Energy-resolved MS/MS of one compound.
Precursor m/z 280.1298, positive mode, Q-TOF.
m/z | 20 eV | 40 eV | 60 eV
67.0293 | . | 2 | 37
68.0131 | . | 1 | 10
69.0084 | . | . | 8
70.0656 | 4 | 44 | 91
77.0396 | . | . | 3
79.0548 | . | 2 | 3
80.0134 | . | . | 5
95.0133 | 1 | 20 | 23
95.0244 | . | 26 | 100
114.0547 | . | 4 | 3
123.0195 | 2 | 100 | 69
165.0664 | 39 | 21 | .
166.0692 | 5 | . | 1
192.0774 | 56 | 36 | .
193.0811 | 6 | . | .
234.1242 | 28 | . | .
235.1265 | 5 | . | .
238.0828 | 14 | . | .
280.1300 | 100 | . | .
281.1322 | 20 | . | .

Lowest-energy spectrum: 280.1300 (C13H18N3O4+) on top. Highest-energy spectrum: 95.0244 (C4H3N2O+) on top.
Q: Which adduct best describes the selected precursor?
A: [M+H]+
Q: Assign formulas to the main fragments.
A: 238.0828 C10H12N3O4+; 234.1242 C12H16N3O2+; 192.0774 C9H10N3O2+; 165.0664 C8H9N2O2+; 123.0195 C5H3N2O2+; 95.0244 C4H3N2O+; 95.0133 C5H3O2+; 70.0656 C4H8N+
Q: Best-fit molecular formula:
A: C13H17N3O4
Q: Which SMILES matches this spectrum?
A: OC(=O)C1CCCN1C(=O)c1ccc(=O)n(CCC)n1
